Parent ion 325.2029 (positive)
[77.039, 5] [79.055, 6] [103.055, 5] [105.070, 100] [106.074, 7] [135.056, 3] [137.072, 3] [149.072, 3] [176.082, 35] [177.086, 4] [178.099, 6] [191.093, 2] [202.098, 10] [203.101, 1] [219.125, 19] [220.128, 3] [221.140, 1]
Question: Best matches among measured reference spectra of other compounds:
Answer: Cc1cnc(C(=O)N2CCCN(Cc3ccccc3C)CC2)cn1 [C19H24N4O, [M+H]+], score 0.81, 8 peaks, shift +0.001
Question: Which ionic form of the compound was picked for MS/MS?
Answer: [M+H]+
Question: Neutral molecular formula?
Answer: C19H24N4O
Question: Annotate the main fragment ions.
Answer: 219.125 C11H15N4O+; 202.098 C11H12N3O+; 178.099 C9H12N3O+; 176.082 C9H10N3O+; 105.070 C8H9+
Question: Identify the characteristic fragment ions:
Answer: 77.039 = phenyl
Question: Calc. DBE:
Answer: 10
Question: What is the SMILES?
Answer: CCN(Cc1nc(N)c2c(C)c(C)oc2n1)Cc1ccccc1C
Question: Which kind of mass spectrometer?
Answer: Bruker timsTOF Pro 2
Question: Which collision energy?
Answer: 40 eV
Question: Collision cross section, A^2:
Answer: 179.5
